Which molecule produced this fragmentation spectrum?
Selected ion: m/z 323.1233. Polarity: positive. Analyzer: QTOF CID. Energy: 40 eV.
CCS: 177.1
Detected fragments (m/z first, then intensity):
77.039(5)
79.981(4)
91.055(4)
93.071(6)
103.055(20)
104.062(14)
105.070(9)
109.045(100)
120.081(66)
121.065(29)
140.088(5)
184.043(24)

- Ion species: [M+H]+
- Elemental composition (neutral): C16H19FN2O2S
- Enter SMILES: CC(c1ccc(S(N)(=O)=O)cc1)N(C)Cc1ccccc1F
- What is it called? 4-(1-{[(2-fluorophenyl)methyl](methyl)amino}ethyl)benzene-1-sulfonamide
